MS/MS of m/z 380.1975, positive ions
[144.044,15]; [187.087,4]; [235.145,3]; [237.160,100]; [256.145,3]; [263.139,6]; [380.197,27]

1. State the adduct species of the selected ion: [M+H]+
2. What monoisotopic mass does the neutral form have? 379.1896
3. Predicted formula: C22H25N3O3
4. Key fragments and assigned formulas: 263.139 C14H19N2O3+; 237.160 C13H21N2O2+; 187.087 C11H11N2O+; 144.044 C9H6NO+
5. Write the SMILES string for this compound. COc1ccc(OCCN2CCN(C(=O)c3cc4ccccc4[nH]3)CC2)cc1
6. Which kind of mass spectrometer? Orbitrap ID-X
7. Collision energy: NCE 20%
